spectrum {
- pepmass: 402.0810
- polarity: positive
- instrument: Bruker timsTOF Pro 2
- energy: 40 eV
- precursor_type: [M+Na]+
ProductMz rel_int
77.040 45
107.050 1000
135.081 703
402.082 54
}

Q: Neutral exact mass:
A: 379.0912
Q: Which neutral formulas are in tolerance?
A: C16H21ClF2NO3P (+0.6 ppm), C18H21NO4S2 (+1.5 ppm), C16H24ClFNO2PS (-5.3 ppm), C23H19Cl2N (+6.1 ppm), C13H19F2N5O2S2 (-8.0 ppm); 137 CHNOPSFCl formulas within 10 ppm
Q: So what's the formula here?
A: C18H21NO4S2
Q: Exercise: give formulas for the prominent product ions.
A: 135.081 C9H11O+; 107.050 C7H7O+; 77.040 C6H5+
Q: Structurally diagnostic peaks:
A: 107.050 = hydroxybenzyl, 77.040 = phenyl
Q: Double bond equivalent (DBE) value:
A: 9
Q: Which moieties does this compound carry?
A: amide, sulfone, benzene ring, thiophene
Q: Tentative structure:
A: CCOc1ccc(CN(C(=O)c2cccs2)C2CCS(=O)(=O)C2)cc1
